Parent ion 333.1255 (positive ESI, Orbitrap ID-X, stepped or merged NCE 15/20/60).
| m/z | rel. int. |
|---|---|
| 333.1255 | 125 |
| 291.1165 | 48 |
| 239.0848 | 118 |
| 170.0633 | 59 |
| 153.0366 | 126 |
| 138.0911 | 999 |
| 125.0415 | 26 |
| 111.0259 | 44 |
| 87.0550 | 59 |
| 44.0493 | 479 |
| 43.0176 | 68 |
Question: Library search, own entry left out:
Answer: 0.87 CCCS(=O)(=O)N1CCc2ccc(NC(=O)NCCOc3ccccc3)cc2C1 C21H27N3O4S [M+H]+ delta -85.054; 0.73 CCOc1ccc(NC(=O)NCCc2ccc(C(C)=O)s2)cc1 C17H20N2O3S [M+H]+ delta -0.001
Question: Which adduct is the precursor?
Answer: [M+H]+
Question: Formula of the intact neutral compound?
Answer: C17H20N2O3S
Question: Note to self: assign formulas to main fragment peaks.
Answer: 291.1165 C15H19N2O2S+; 239.0848 C11H15N2O2S+; 170.0633 C8H12NOS+; 153.0366 C8H9OS+; 138.0911 C8H12NO+; 87.0550 C3H7N2O+; 44.0493 C2H6N+; 43.0176 C2H3O+
Question: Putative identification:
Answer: 1-(2-(5-acetylthiophen-2-yl)ethyl)-3-(2-phenoxyethyl)urea
Question: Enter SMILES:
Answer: CC(=O)c1ccc(CCNC(=O)NCCOc2ccccc2)s1
